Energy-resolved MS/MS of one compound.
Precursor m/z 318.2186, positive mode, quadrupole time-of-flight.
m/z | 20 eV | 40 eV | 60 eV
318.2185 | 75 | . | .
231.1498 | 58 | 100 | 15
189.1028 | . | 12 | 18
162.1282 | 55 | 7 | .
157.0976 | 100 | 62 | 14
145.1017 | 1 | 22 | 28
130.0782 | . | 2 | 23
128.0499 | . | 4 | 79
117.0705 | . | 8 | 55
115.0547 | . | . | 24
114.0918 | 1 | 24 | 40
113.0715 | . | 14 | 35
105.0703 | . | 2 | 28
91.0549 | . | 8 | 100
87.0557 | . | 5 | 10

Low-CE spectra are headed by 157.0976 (C7H13N2O2+); high-CE spectra are headed by 91.0549 (C7H7+).
{"adduct": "[M+H]+", "fragments": "231.1498 C14H19N2O+, 189.1028 C11H13N2O+, 162.1282 C11H16N+, 157.0976 C7H13N2O2+, 145.1017 C11H13+, 130.0782 C10H10+, 128.0499 C9H6N+, 117.0705 C9H9+", "formula": "C18H27N3O2", "smiles": "CC1CC(c2ccccc2)CN1C(=O)NCCN1CCOCC1", "name": "2-methyl-N-[2-(morpholin-4-yl)ethyl]-4-phenylpyrrolidine-1-carboxamide"}
